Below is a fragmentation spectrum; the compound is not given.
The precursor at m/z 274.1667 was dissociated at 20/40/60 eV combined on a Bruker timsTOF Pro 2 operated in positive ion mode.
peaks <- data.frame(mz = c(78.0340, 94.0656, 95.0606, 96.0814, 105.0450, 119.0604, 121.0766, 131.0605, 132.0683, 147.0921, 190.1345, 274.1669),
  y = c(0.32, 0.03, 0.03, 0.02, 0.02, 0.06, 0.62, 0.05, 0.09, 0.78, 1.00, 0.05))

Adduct [M+H]+ -> M = 274.1667 - 1.0073 = 273.1594 Da
Considering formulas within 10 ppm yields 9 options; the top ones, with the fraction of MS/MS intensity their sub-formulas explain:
C14H19N5O +1.7 ppm, 100%
C11H20FN5O2 -2.5 ppm, 37%
C12H24N3O2P -4.4 ppm, 37%
The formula C14H19N5O best accounts for the observed fragments, at +1.7 ppm and RDBE 8.
My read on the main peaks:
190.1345 C11H16N3+, loss of C3H4N2O
147.0921 C9H11N2+, loss of C5H9N3O
132.0683 C8H8N2+, loss of C6H12N3O
131.0605 C8H7N2+, loss of C6H13N3O
121.0766 C7H9N2+, loss of C7H11N3O
119.0604 C7H7N2+, loss of C7H13N3O
78.0340 C5H4N+, loss of C9H16N4O
Fragment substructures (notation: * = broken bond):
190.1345 *C(C)N1CCN(c2ccccn2)CC1
147.0921 *CCN(CC*)c1ccccn1
78.0340 *c1ccccn1
Answer: C14H19N5O, Cc1noc(C(C)N2CCN(c3ccccn3)CC2)n1
